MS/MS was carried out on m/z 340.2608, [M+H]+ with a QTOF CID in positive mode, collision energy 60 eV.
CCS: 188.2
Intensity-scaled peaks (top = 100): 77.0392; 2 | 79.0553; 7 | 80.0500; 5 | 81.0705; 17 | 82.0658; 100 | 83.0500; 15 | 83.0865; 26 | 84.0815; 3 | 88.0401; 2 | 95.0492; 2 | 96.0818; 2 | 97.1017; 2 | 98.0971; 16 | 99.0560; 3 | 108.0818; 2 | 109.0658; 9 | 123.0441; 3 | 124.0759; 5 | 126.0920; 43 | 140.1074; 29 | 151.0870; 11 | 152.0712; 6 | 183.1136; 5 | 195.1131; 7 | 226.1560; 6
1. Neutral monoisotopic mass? 339.2522
2. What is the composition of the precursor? C18H34N3O3+
3. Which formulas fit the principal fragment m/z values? 151.0870 C8H11N2O+, 140.1074 C8H14NO+, 126.0920 C7H12NO+, 98.0971 C6H12N+, 83.0865 C6H11+, 83.0500 C5H7O+, 82.0658 C5H8N+, 81.0705 C6H9+
4. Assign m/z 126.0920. C7H12NO+
5. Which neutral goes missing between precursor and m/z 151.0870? C10H23NO2
6. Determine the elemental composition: C18H33N3O3
7. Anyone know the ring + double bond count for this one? 4
8. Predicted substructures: amide, urea, piperidine
9. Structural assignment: CNC(=O)CC1CCN(C(=O)NCCOC2CCCCC2C)CC1
